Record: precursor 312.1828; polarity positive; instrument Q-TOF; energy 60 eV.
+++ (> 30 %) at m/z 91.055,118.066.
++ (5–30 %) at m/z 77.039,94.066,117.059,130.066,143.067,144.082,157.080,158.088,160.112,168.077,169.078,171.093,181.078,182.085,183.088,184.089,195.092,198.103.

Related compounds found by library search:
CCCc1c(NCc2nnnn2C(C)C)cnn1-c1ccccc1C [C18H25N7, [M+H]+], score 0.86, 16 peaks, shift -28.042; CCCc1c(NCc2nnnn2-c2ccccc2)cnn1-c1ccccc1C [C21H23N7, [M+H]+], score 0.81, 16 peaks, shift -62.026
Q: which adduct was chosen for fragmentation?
[M+H]+
exact_mass_neutral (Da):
311.1746
Possible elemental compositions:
C9H23ClFN9 (+2.0 ppm), C17H21N5O (+2.9 ppm), C11H23F2N5O3 (-4.4 ppm), C13H27ClFN3O2 (-6.6 ppm); 20 CHNOPSFCl formulas within 10 ppm
Which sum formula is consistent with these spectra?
C17H21N5O
Write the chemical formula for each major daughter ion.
198.103 C12H12N3+, 184.089 C11H10N3+, 181.078 C12H9N2+, 169.078 C11H9N2+, 91.055 C7H7+
Can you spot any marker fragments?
77.039 = phenyl
Structure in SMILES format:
CCCc1c(NCc2nc(C)no2)cnn1-c1ccccc1C
Assigned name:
N-[(3-methyl-1,2,4-oxadiazol-5-yl)methyl]-1-(2-methylphenyl)-5-propyl-1H-pyrazol-4-amine
